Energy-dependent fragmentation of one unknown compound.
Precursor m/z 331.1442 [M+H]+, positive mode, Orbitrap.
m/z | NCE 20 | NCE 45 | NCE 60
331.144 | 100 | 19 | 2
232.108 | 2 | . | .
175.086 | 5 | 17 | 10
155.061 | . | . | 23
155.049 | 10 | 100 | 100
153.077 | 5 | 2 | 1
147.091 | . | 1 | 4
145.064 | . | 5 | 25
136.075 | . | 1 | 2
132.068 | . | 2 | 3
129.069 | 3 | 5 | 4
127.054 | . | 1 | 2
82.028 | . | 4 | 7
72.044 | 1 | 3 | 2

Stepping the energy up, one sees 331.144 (C21H19N2O2+) lose its lead to 155.049 (C11H7O+).
Give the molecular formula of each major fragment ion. 175.086 C10H11N2O+; 155.061 C10H7N2+; 155.049 C11H7O+; 145.064 C10H9O+. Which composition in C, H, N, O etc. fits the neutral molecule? C21H18N2O2. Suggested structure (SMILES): CN1C(=O)CCc2cc(NC(=O)c3cccc4ccccc34)ccc21.
